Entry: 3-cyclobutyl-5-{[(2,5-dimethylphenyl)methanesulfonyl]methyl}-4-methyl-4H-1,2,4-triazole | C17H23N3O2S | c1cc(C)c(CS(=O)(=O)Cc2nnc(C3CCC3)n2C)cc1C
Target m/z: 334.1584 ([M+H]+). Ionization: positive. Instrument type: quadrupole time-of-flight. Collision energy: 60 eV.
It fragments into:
- LARGE (> 30 %): 122.0720 [C6H8N3+], 150.1035 [C8H12N3+], 124.0878 [C6H10N3+], 136.0875 [C7H10N3+]
- MEDIUM (5–30 %): 97.0643, 119.0865 [C9H11+], 135.0798, 91.0554 [C7H7+], 109.0770
- SMALL (≤ 5 %): 95.0611, 81.0456 [C4H5N2+], 134.0717 [C7H8N3+]
CCS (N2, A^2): 181.1
